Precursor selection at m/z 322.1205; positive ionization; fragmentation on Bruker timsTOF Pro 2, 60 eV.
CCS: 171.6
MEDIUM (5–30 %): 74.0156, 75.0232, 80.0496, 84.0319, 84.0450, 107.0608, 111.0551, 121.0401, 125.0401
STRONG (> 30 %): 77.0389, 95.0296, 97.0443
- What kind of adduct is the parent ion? [M+H]+
- If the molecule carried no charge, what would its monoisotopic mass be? 321.1125
- Empirical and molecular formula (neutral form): C15H16FN3O4
- Best-matching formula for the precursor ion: C15H17FN3O4+
- Annotated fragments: 97.0443 C6H6F+, 95.0296 C6H4F+, 77.0389 C6H5+
- What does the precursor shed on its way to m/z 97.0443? C9H11N3O4
- Propose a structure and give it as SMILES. O=C(COc1ccccc1F)NC1COCC1Oc1cn[nH]c1
